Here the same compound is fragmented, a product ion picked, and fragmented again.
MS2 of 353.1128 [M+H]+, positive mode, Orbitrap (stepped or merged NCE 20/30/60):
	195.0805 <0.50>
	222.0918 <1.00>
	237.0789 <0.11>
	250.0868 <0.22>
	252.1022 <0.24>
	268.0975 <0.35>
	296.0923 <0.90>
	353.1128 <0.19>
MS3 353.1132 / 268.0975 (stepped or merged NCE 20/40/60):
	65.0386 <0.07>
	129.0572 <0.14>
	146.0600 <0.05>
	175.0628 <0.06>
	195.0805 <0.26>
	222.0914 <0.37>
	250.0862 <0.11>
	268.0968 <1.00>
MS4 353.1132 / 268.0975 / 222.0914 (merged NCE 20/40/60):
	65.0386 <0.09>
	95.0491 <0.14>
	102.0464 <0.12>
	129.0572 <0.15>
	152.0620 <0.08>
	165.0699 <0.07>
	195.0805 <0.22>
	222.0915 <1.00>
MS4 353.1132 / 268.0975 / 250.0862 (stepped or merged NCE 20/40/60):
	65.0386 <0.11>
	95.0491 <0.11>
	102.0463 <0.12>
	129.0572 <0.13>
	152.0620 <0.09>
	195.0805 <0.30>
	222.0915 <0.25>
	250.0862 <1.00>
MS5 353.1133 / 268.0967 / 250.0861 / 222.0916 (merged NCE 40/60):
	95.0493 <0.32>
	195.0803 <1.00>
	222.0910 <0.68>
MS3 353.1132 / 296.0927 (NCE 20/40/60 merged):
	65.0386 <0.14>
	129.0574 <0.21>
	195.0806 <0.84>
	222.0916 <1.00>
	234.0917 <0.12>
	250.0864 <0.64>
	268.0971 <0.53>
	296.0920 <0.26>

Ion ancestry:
C19H17N2O5+, minus C2H3NO gives C17H14NO4+
formula	C19H16N2O5
name	Roxadustat
smiles	Cc1nc(C(=O)NCC(=O)O)c(O)c2ccc(Oc3ccccc3)cc12
